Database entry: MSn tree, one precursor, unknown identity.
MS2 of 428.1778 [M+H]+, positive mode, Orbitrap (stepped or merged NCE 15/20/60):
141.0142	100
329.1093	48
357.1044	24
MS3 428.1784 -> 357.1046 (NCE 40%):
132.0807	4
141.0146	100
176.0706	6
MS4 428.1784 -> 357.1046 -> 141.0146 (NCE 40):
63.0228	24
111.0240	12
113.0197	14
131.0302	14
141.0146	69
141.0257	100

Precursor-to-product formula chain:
C23H24F2N3O3+ -(C4H9N)-> C19H15F2N2O3+ -(C12H12N2O2)-> C7H3F2O+
{"formula": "C23H23F2N3O3", "smiles": "N(C(C)=O)c1ccc2c(c1)CN(C(=O)c1c(F)cccc1F)C(C(=O)N1CCCC1)C2", "name": "N-[2-(2,6-DIFLUOROBENZOYL)-3-(PYRROLIDINE-1-CARBONYL)-1,2,3,4-TETRAHYDROISOQUINOLIN-7-YL]ACETAMIDE"}
